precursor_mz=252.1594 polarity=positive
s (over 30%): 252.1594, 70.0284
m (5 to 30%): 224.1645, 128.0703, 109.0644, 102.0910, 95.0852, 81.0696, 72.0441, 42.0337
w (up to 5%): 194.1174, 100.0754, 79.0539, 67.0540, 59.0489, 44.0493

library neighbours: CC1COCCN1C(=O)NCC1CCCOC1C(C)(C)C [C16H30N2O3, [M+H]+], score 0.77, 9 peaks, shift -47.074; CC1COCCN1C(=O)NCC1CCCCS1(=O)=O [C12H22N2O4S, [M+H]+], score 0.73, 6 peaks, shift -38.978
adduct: [M+H-H2O]+
neutral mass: 269.1627
formula: C14H23NO4
fragments: 224.1645 C13H22NO2+; 128.0703 C6H10NO2+; 109.0644 C7H9O+; 102.0910 C5H12NO+; 95.0852 C7H11+; 81.0696 C6H9+; 72.0441 C3H6NO+; 70.0284 C3H4NO+
smiles: CC1COCCN1C(=O)CC1(CC(=O)O)CCCC1
instrument: Orbitrap ID-X
collision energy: merged NCE 20/45/60
